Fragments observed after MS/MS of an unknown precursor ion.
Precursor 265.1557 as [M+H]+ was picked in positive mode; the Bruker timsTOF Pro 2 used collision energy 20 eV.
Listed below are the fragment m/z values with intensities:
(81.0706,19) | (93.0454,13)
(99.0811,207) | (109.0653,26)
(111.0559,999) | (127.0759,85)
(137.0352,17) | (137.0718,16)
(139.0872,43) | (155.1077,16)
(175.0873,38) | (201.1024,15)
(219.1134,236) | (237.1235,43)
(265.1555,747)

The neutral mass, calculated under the [M+H]+ assumption, is 265.1557 - 1.0073 = 264.1484 Da.
The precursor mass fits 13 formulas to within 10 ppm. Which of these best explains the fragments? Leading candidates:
C14H20N2O3 +3.9 ppm, 99%
C8H21N6O2P +7.8 ppm, 96%
C7H17FN8O2 +9.7 ppm, 96%
The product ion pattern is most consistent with C14H20N2O3 (mass error +3.9 ppm, RDBE 6).
Interpretation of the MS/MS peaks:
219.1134 C12H15N2O2+, loss of ethanol (C2H6O)
139.0872 C7H11N2O+, loss of C7H10O2
127.0759 C7H11O2+, loss of C7H10N2O
111.0559 C5H7N2O+, loss of C9H14O2
99.0811 C6H11O+, loss of C8H10N2O2
Assigned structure CCOc1ncccc1NC(=O)C1CCCOC1C; molecular formula C14H20N2O3.
